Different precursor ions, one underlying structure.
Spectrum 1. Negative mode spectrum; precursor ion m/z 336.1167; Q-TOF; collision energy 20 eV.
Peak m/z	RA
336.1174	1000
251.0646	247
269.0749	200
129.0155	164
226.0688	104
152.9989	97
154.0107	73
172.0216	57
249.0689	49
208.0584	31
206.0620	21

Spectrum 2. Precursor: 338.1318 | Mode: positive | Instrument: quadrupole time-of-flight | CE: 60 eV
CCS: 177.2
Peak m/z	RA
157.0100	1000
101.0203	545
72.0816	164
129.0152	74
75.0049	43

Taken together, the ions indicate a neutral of 337.1240 from 336.1167 as [M-H]-, 337.1245 from 338.1318 as [M+H]+.
formula	C16H17F2N3O3
fragments	from the [M-H]- precursor, 226.0688 C11H10F2NO2-, 208.0584 C11H8F2NO-, 172.0216 C7H4F2NO2-, 154.0107 C7H2F2NO-, 129.0155 C6H3F2O-
smiles	CC(C)C(NC(=O)c1c(O)cc(F)cc1F)c1nc(C2CC2)no1
